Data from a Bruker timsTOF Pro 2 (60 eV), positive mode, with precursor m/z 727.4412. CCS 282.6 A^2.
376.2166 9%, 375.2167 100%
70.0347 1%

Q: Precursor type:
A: [2M+Na]+
Q: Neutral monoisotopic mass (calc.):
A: 352.2263
Q: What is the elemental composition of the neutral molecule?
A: C21H28N4O
Q: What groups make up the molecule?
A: amide; benzene ring
Q: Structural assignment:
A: Cc1ccc(C2(CNC(=O)C3CCc4nncn4C3)CCCC2)c(C)c1
